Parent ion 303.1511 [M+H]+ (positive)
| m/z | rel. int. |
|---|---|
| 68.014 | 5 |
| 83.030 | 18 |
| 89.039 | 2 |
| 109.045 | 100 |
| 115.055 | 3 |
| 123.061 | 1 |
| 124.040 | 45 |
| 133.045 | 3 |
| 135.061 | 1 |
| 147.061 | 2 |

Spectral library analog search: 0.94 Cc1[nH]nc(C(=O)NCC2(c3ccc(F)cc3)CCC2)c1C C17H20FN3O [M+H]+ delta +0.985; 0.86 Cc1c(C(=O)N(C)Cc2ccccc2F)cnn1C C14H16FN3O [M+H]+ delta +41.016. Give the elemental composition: C17H19FN2O2. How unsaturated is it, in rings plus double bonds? 9. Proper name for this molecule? 5-ethyl-N-{1-[(3-fluorophenyl)methyl]cyclobutyl}-1,3-oxazole-4-carboxamide. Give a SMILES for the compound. CCc1ocnc1C(=O)NC1(Cc2cccc(F)c2)CCC1. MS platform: Bruker timsTOF Pro 2. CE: 60 eV. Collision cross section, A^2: 164.9.
